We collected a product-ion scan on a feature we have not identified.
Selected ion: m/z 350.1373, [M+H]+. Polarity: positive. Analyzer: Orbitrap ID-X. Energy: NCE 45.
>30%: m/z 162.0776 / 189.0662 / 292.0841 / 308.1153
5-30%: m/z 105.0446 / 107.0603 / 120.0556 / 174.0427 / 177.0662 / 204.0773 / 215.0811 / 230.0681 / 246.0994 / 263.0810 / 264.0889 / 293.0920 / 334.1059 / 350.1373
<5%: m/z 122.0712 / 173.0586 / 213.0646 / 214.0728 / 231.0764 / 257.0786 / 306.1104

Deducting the [M+H]+ adduct from the precursor gives 350.1373 - 1.0073 = 349.1300 Da.
Q: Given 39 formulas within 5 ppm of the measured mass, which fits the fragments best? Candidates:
C14H16FN7O3 +0.5 ppm, 94%
C12H18F3N7S +1.1 ppm, 62%
C11H20ClF4N5O +2.2 ppm, 74%
C17H15N7O2 +3.7 ppm, 95%
C9H16F5N7O2 +4.2 ppm, 76%
best_formula=C17H15N7O2 ppm_error=+3.7 rdbe=14
Given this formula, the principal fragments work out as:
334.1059 C16H12N7O2+, loss of CH4
189.0662 C10H9N2O2+, loss of C7H7N5
177.0662 C9H9N2O2+, loss of C8H7N5
174.0427 C9H6N2O2+, loss of C8H10N5
162.0776 C7H8N5+, loss of C10H8N2O2
Parts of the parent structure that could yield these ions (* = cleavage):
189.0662 *c1ncnc2cc(OC)c(OC)cc12
162.0776 *n1nc(-c2ccccn2)nc1N
What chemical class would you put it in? Benzodiazines
The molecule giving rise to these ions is COc1cc2ncnc(-n3nc(-c4ccccn4)nc3N)c2cc1OC (C17H15N7O2).
